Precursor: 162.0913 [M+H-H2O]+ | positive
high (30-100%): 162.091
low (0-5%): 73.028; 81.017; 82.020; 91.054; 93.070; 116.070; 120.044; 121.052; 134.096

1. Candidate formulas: C10H13NO2 (-0.2 ppm), C5H14ClN5 (+4.6 ppm)
2. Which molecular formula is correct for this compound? C10H13NO2
3. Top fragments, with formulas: 134.096 C9H12N+; 121.052 C7H7NO+; 120.044 C7H6NO+
4. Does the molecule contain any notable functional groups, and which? carboxylic acid
5. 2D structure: Cc1cc(C(=O)O)c(C)n1C1CC1
6. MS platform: Orbitrap ID-X
7. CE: NCE 20
